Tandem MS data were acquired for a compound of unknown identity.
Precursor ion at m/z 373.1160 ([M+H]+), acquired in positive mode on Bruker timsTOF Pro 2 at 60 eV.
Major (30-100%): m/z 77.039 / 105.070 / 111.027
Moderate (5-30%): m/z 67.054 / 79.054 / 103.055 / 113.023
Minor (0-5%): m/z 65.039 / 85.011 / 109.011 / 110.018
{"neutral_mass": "372.1079", "precursor_ion": "C18H21N4OS2+", "fragments": "111.027 C6H7S+; 105.070 C8H9+; 103.055 C8H7+; 85.011 C4H5S+; 79.054 C6H7+; 77.039 C6H5+", "diagnostic_ions": "77.039 = phenyl", "formula": "C18H20N4OS2", "rdbe": "11", "groups": "amide, thioether, benzene ring, thiophene", "name": "N-[(2-methylphenyl)methyl]-2-({4-[2-(thiophen-2-yl)ethyl]-4H-1,2,4-triazol-3-yl}sulfanyl)acetamide", "smiles": "Cc1ccccc1CNC(=O)CSc1nncn1CCc1cccs1"}
